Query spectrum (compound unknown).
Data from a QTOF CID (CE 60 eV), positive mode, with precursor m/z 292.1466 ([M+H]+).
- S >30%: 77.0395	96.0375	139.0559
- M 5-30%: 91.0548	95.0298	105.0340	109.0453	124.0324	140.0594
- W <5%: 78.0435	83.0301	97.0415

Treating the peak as [M+H]+ leaves a neutral of 292.1466 - 1.0073 = 291.1393 Da.
21 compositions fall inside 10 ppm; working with C15H18FN3O2 (+3.5 ppm; RDBE 8).
Subformula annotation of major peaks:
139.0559 C8H8FO+, loss of C7H11N3O
109.0453 C7H6F+, loss of C8H13N3O2; fluorobenzyl
105.0340 C7H5O+, loss of C8H14FN3O
96.0375 C6H5F+, loss of C9H14N3O2
95.0298 C6H4F+, loss of C9H15N3O2
91.0548 C7H7+, loss of C8H12FN3O2; benzyl/tropylium
83.0301 C5H4F+, loss of C10H15N3O2
Identified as COc1ccc(CN2CCC(c3nc(C)no3)C2)cc1F (molecular formula C15H18FN3O2).
